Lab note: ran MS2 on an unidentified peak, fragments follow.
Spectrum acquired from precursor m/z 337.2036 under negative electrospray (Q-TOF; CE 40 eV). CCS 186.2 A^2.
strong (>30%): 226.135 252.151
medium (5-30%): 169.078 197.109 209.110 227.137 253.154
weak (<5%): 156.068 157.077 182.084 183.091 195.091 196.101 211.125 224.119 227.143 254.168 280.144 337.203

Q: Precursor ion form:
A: [M-H]-
Q: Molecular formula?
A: C20H26N4O
Q: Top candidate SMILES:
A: CC(C(=O)NC1CC1)N1CCCC(c2nc(-c3ccccc3)c[nH]2)C1
Q: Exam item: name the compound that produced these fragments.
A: N-cyclopropyl-2-[3-(4-phenyl-1H-imidazol-2-yl)piperidin-1-yl]propanamide
